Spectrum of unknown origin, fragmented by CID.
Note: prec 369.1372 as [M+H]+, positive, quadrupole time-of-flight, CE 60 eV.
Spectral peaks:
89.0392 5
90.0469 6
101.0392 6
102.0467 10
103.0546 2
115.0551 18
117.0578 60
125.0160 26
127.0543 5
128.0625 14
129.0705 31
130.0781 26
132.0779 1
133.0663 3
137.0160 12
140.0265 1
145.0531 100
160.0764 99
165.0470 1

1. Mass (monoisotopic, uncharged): 368.1292
2. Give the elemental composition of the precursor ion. C21H22ClN2O2+
3. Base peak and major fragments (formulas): 160.0764 C10H10NO+; 130.0781 C10H10+; 129.0705 C10H9+; 125.0160 C7H6Cl+; 117.0578 C8H7N+
4. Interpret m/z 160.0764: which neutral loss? C11H12ClNO
5. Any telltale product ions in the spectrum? 125.0160 = chlorobenzyl
6. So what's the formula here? C21H21ClN2O2
7. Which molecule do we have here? N-{[1-(3-chlorophenyl)cyclopropyl]methyl}-2-(5-methoxy-1H-indol-3-yl)acetamide
8. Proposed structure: c12ccc(OC)cc1c(CC(=O)NCC1(c3cccc(Cl)c3)CC1)c[nH]2
